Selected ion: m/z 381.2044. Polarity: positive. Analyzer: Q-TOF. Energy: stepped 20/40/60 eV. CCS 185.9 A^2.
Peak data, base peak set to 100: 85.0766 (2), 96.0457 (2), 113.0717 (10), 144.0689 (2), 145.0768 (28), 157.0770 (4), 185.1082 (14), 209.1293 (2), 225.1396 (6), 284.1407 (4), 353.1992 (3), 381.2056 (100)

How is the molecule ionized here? [M+H]+
Calc. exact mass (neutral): 380.1961
Parent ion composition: C20H25N6O2+
Propose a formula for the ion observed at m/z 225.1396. C15H17N2+
Formula: C20H24N6O2
Functional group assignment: amide; alcohol; benzene ring; imidazole
Best-matching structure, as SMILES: Cn1nncc1CC(=O)NC1CC(Cn2ccnc2-c2ccccc2)CC1O
